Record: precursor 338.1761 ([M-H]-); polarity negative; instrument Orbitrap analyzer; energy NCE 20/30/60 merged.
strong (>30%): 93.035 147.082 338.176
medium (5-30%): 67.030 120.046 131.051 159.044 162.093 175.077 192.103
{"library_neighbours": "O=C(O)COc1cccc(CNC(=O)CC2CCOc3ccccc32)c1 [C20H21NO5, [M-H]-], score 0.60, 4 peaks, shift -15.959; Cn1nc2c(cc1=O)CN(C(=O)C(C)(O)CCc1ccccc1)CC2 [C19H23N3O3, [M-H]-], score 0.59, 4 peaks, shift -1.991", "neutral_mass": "339.1834", "candidate_formulas": "C21H25NO3 (-0.2 ppm), C11H23F2N7O3 (+1.0 ppm), C14H31ClN3O2P (-2.6 ppm), C15H26N5O2P (+2.8 ppm); 16 CHNOPSFCl formulas within 5 ppm", "formula": "C21H25NO3", "smiles": "CC(O)(CCc1ccccc1)C(=O)NC1CCCOc2ccccc21"}
